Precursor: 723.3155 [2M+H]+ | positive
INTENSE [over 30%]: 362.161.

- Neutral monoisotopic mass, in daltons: 361.1539
- MolecularFormula: C20H19N5O2
- Instrument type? Bruker timsTOF Pro 2
- Energy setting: 40 eV
- Collision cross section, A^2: 269.4
